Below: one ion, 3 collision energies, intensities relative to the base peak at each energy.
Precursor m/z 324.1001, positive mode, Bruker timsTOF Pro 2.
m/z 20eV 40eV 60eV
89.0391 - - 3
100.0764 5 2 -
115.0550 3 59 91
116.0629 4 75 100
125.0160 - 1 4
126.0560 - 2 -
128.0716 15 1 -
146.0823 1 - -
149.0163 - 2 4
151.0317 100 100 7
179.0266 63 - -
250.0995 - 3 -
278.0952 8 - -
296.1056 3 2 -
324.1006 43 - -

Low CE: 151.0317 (C9H8Cl+) most intense. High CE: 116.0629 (C9H8+) most intense.
Q: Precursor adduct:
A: [M+H]+
Q: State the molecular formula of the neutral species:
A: C16H18ClNO4
Q: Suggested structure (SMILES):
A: O=C(O)C1(O)CCCN(C(=O)C2(c3cccc(Cl)c3)CC2)C1
